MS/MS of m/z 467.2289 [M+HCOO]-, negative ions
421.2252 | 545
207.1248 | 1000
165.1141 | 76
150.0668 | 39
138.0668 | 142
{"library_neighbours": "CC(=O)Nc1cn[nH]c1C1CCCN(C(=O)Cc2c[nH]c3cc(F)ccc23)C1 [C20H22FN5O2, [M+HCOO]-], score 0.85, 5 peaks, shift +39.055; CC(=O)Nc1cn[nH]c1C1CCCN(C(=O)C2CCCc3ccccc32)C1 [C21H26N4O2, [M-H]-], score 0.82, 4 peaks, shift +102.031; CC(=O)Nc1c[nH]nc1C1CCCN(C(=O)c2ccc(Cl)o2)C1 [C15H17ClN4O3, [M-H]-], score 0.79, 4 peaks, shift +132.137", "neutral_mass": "422.2318", "candidate_formulas": "C24H38O2S2 (-1.5 ppm), C24H30N4O3 (-2.6 ppm), C15H32FN8O3P (-2.9 ppm); 44 CHNOPSFCl formulas within 5 ppm", "formula": "C24H30N4O3", "smiles": "CC(=O)Nc1cn[nH]c1C1CCCN(C(=O)Cc2coc3cc(C)c(C(C)C)cc23)C1", "instrument": "Orbitrap ID-X", "collision_energy": "merged NCE 15/20/60"}
